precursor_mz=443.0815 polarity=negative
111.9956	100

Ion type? [M+Cl]-. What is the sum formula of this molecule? C19H22Cl2N4O2. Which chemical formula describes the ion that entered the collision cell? C19H22Cl3N4O2-. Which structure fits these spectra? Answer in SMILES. CC(C)CC(CN(C)C(=O)c1ccncc1Cl)NC(=O)c1ccncc1Cl. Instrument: Orbitrap ID-X. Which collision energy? NCE 60%.
